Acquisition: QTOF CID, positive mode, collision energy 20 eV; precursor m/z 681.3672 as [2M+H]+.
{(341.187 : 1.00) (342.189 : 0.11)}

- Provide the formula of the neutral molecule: C20H24N2O3
- Top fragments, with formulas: 341.187 C20H25N2O3+
- Functional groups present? amide, methoxy, benzene ring, pyridine, pyrrolidine
- Elucidated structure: COCC1CC(OC)CN1C(=O)c1cccc(-c2ccccn2)c1C
- What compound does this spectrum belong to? 2-{3-[(2S,4R)-4-methoxy-2-(methoxymethyl)pyrrolidine-1-carbonyl]-2-methylphenyl}pyridine
